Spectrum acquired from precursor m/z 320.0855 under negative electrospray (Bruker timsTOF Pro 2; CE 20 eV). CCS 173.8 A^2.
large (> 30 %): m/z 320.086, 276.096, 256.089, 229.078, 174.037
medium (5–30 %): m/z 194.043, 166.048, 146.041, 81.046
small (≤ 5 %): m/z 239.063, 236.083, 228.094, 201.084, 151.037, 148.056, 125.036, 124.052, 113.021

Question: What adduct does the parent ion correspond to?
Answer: [M-H]-
Question: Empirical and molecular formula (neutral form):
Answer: C15H13F2N3O3
Question: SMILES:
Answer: Cn1ncc(C(=O)O)c1C(=O)NC1CC1c1cccc(F)c1F
Question: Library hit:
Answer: rac-5-{[(1R,2S)-2-(2,3-difluorophenyl)cyclopropyl]carbamoyl}-1-methyl-1H-pyrazole-4-carboxylic acid
